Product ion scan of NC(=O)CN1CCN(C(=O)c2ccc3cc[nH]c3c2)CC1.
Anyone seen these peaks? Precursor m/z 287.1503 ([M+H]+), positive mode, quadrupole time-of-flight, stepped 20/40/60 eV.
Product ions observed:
89.040|73 116.050|482(C8H6N+) 144.046|999(C9H6NO+)
